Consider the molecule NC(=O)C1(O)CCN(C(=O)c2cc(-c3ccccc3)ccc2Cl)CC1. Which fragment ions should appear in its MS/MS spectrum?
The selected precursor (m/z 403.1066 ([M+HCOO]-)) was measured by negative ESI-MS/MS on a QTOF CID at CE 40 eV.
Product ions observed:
TALL (> 30 %): m/z 230.039 [C13H9ClNO-]
MEDIUM (5–30 %): m/z 108.043	230.033	285.107	357.098 [C19H18ClN2O3-]
SHORT (≤ 5 %): m/z 321.079 [C19H14ClN2O-]
CCS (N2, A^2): 193.1
